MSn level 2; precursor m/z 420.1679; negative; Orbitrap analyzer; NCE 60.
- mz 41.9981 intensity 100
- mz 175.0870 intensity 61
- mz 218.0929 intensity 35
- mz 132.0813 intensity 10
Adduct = [M-H]-
Neutral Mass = 421.1750
Formula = C22H23N5O4
Precursor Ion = C22H22N5O4-
Fragments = 218.0929 C11H12N3O2-, 175.0870 C10H11N2O-, 132.0813 C9H10N-, 41.9981 CNO-
Diagnostic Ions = 41.9981 = cyanate
Smiles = CC1(c2ccc(CNC(=O)Nc3ccc(N4CCCC4=O)cc3)cc2)NC(=O)NC1=O
